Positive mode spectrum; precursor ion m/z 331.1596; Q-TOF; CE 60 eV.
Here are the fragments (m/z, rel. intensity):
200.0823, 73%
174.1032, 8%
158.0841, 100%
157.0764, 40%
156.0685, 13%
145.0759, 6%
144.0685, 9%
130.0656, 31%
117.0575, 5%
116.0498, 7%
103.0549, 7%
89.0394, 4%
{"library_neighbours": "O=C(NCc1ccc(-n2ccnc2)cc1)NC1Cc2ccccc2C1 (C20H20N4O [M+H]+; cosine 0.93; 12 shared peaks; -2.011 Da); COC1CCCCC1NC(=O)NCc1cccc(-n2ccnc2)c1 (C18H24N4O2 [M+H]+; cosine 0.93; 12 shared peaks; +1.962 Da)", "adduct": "[M+H]+", "candidate_formulas": "C12H26O10 (-0.8 ppm), C17H22N4OS (+2.7 ppm), C15H24FN2O3P (+4.4 ppm); 46 CHNOPSFCl formulas within 10 ppm", "formula": "C17H22N4OS", "fragments": "200.0823 C11H10N3O+; 158.0841 C10H10N2+; 157.0764 C10H9N2+", "groups": "urea; thioether; benzene ring; imidazole", "smiles": "CSC1CCC(NC(=O)NCc2cccc(-n3ccnc3)c2)C1", "name": "1-{[3-(1H-imidazol-1-yl)phenyl]methyl}-3-[3-(methylsulfanyl)cyclopentyl]urea"}
